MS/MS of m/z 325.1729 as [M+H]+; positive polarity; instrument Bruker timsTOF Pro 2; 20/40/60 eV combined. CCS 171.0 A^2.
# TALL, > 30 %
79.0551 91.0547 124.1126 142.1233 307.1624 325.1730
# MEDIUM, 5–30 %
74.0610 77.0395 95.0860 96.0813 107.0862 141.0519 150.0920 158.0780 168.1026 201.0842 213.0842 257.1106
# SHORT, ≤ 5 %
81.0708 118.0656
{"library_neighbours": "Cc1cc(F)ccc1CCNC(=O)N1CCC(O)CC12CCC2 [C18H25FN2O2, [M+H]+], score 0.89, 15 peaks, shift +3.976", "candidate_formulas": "C12H20N8O3 (-0.7 ppm), C17H22F2N2O2 (+2.1 ppm), C16H27ClF2O2 (-3.5 ppm), C22H25Cl (+3.5 ppm); 31 CHNOPSFCl formulas within 10 ppm", "formula": "C17H22F2N2O2", "smiles": "O=C(NC(c1ccccc1)C(F)F)N1CCC(O)CC12CCC2"}
